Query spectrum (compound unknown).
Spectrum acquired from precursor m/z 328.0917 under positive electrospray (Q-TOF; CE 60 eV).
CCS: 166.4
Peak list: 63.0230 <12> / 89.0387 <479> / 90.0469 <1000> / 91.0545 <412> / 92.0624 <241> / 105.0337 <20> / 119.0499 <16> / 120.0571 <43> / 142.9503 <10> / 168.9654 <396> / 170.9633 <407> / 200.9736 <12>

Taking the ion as [M+H]+, the neutral mass is 328.0917 - 1.0073 = 327.0844 Da.
Allowing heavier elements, C15H22BrNO2 fits at +3.2 ppm (RDBE 5).
Top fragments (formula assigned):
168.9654 C7H6Br+, loss of C8H17NO2
120.0571 C8H8O+, loss of C7H15BrNO
92.0624 C7H8+, loss of C8H15BrNO2
91.0545 C7H7+, loss of C8H16BrNO2; benzyl/tropylium
90.0469 C7H6+, loss of C8H17BrNO2
89.0387 C7H5+, loss of C8H18BrNO2
Assigned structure COc1c(Br)cccc1CNC(C)C1CCOCC1; molecular formula C15H22BrNO2.
